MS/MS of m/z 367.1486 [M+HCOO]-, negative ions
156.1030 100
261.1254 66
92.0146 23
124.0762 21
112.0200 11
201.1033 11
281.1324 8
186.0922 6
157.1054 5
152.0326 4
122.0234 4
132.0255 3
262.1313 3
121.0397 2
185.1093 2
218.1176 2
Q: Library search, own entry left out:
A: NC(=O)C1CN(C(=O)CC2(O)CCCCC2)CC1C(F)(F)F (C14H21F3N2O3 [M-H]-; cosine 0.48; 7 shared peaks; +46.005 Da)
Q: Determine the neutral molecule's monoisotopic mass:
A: 322.1504
Q: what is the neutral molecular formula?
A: C14H21F3N2O3
Q: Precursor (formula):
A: C15H22F3N2O5-
Q: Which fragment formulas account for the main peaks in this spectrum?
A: 156.1030 C8H14NO2-, 124.0762 C7H10NO-, 92.0146 C5H2NO-
Q: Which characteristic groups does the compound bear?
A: amide; methoxy; pyrrolidine; trifluoromethyl
Q: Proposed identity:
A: (3S,4S)-1-(1-methoxycyclohexanecarbonyl)-4-(trifluoromethyl)pyrrolidine-3-carboxamide
Q: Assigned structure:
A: COC1(C(=O)N2CC(C(N)=O)C(C(F)(F)F)C2)CCCCC1
Q: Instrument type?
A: Bruker timsTOF Pro 2
Q: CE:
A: 40 eV
Q: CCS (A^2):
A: 179.3
